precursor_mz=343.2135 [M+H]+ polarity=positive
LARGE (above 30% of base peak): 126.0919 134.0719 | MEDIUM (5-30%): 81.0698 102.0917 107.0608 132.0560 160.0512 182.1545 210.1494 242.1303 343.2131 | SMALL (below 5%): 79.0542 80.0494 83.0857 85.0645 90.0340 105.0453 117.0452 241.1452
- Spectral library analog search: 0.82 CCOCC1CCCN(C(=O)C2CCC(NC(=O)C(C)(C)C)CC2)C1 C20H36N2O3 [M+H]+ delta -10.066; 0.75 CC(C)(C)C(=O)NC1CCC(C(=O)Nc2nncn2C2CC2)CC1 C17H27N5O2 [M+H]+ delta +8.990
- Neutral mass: 342.2056
- Formulas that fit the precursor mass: C19H26N4O2 (+1.9 ppm), C18H31ClN2O2 (-3.5 ppm), C15H32ClFN2O3 (-6.8 ppm), C16H30N4O2S (-8.0 ppm), C15H22N10 (+9.7 ppm); 35 CHNOPSFCl formulas within 10 ppm
- Elemental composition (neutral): C19H26N4O2
- Give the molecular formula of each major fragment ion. 242.1303 C14H16N3O+, 134.0719 C7H8N3+, 126.0919 C7H12NO+
- Key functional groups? amide; benzene ring; pyrazole
- Substance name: 4-(2,2-dimethylpropanamido)-N-(2H-indazol-6-yl)cyclohexane-1-carboxamide
- Annotated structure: CC(C)(C)C(=O)NC1CCC(C(=O)Nc2ccc3c[nH]nc3c2)CC1
- MS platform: Bruker timsTOF Pro 2
- Energy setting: 20/40/60 eV combined
- Collision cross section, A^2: 202.3
